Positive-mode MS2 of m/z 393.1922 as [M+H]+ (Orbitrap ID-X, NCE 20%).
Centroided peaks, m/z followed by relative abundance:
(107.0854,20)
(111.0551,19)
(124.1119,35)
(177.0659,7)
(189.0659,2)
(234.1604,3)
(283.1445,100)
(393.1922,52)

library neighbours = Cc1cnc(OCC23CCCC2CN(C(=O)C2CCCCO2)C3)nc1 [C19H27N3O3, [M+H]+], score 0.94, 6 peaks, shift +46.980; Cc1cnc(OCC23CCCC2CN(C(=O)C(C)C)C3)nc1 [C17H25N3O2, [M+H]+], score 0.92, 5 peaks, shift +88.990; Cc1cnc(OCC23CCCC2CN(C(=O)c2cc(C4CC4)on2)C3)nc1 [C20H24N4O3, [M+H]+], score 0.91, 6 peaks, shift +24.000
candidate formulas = C22H24N4O3 (+0.2 ppm), C11H29FN6O6S (-1.0 ppm), C17H32F4OS2 (+4.7 ppm); 47 CHNOPSFCl formulas within 5 ppm
formula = C22H24N4O3
precursor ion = C22H25N4O3+
smiles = c1(CC(=O)N2CC3CCCC3(COc3ncc(C)cn3)C2)noc2ccccc12
